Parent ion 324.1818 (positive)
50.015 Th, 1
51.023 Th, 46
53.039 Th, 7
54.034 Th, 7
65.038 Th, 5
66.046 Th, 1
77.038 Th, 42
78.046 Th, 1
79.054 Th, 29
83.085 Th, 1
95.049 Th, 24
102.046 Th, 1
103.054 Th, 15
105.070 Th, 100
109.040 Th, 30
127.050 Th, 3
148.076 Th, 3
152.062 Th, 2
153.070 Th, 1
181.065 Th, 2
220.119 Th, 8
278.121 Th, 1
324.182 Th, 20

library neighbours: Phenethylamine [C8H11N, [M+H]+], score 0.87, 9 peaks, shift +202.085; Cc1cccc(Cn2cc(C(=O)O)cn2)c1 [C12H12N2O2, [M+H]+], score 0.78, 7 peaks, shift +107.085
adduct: [M+H]+
formula: C18H21N5O
smiles: Cc1ccccc1Cn1nc(C)c(NC(=O)c2ccn(C)n2)c1C
instrument: Orbitrap ID-X, MSn scans merged into one pseudo-MS2
collision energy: stepped or merged NCE 20/30/40/60
